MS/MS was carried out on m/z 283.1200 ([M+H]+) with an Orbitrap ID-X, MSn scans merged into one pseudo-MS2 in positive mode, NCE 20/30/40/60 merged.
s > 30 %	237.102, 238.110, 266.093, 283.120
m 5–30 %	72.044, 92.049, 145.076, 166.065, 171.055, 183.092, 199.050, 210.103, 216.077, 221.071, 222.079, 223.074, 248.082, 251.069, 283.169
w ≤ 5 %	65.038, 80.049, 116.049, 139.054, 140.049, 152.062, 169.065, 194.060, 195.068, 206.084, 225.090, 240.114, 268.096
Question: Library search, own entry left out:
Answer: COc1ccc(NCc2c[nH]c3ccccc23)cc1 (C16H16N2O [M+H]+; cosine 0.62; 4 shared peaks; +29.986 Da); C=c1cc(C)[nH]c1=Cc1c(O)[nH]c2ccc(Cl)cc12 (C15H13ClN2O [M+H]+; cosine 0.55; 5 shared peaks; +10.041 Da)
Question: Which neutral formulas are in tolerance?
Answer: C9H20Cl2N6 (+0.3 ppm), C12H15FN4O3 (-0.3 ppm), C15H14N4O2 (+3.7 ppm), C7H15F5N4O2 (+4.3 ppm), C11H19FO7 (+4.4 ppm); 13 CHNOPSFCl formulas within 5 ppm
Question: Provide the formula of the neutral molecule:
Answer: C15H14N4O2
Question: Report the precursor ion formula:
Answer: C15H15N4O2+
Question: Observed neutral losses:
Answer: H3N (ammonia) to 266.093
Question: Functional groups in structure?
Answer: lactam; urea; benzene ring
Question: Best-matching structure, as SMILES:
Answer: c1cc[nH]c1C(C)=C1C(=O)Nc2ccc(NC(N)=O)cc21
